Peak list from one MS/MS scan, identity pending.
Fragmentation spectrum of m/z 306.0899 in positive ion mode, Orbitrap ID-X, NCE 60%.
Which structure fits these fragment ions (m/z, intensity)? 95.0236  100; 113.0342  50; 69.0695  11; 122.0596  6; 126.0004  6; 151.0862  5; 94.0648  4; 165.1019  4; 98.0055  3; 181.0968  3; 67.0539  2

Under [M+H]+, neutral M equals 306.0899 - 1.0073 = 305.0826 Da.
Accurate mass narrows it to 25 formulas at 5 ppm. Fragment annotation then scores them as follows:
C8H16N7O2PS +0.8 ppm, 100%
C11H13F2N3O5 +1.0 ppm, 95%
C14H15N3O3S -2.6 ppm, 100%
C14H12FN3O4 +4.7 ppm, 95%
Parsimony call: C14H15N3O3S (-2.6 ppm, RDBE 9) beats C8H16N7O2PS, which covers the fragments equally but needs more heteroatom kinds.
Diagnostic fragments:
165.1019 C9H13N2O+, loss of C5H3NO2S
151.0862 C8H11N2O+, loss of C6H5NO2S
126.0004 C5H4NOS+, loss of C9H12N2O2
98.0055 C4H4NS+, loss of C10H12N2O3
95.0236 C4H3N2O+, loss of C10H13NO2S
69.0695 C5H9+, loss of C9H7N3O3S
We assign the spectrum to 5-(1-cyclopentyl-1H-pyrazole-3-amido)thiophene-3-carboxylic acid, formula C14H15N3O3S, SMILES O=C(O)c1csc(NC(=O)c2ccn(C3CCCC3)n2)c1.
